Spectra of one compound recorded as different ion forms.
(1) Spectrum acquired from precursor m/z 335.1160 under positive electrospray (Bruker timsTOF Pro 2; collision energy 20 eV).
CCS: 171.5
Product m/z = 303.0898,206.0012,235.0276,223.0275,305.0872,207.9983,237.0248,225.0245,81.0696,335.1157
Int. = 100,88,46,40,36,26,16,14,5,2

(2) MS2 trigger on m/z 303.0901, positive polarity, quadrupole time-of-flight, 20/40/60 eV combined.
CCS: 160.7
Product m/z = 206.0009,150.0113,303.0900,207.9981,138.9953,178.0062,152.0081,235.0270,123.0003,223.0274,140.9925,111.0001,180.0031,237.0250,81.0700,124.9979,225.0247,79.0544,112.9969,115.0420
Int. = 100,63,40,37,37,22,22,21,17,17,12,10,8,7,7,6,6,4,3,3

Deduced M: 334.1087 from 335.1160 as [M+H]+; 334.1090 from 303.0901 as [M+H-CH3OH]+.
1. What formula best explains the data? C17H19ClN2O3
2. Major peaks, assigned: from the [M+H]+ precursor, 303.0898 C16H16ClN2O2+; 235.0276 C11H8ClN2O2+; 223.0275 C10H8ClN2O2+; 206.0012 C10H5ClNO2+; 81.0696 C6H9+
3. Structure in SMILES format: O(C)C1CCCC1CNC(=O)c1ncoc1-c1ccccc1Cl
